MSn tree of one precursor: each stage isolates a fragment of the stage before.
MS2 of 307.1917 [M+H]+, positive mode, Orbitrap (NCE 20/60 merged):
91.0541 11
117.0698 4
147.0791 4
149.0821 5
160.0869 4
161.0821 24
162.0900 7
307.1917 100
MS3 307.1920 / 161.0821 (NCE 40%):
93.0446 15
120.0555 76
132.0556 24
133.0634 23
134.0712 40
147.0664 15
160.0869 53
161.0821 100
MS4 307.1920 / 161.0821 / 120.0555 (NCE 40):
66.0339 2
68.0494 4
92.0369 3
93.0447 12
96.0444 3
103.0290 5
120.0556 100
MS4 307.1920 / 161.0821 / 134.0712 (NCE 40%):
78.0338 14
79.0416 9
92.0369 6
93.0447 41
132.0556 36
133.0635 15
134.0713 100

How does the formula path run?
C19H23N4+, minus C11H14 gives C8H9N4+, minus C2H3N gives C6H6N3+
C19H23N4+, minus C11H14 gives C8H9N4+, minus CHN gives C7H8N3+
So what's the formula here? C19H22N4. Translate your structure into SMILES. c1cccc(CC2CCN(c3nc4cccnc4n3C)CC2)c1.
